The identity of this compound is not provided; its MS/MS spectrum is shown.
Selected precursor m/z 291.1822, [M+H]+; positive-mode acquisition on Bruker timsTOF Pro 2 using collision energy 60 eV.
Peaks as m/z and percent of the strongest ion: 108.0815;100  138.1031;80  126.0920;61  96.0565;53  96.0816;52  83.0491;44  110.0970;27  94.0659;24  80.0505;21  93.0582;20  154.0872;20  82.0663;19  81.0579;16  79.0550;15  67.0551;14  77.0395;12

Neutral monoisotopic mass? 290.1743
Molecular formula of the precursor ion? C15H23N4O2+
Major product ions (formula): 138.1031 C7H12N3+, 126.0920 C7H12NO+, 108.0815 C7H10N+, 96.0816 C6H10N+, 96.0565 C4H6N3+
Ion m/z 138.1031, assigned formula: C7H12N3+
Which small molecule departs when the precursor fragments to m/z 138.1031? C8H11NO2
Assigned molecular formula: C15H22N4O2
Degree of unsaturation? 7
Structural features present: carboxylic acid, tertiary amine, piperidine
Please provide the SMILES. O=C(O)C12CC1CCCN2Cc1nnc2n1CCCCC2
